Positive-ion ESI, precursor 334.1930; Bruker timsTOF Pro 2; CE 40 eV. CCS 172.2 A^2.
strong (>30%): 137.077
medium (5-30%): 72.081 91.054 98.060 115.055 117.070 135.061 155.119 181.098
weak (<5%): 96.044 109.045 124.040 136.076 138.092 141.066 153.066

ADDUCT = [M+H]+
DIAGNOSTIC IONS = 109.045 = fluorobenzyl, 91.054 = benzyl/tropylium
FORMULA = C18H24FN3O2
SMILES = Cc1ccc(C(C)NC(=O)NCC2CC(=O)N(C3CC3)C2)cc1F
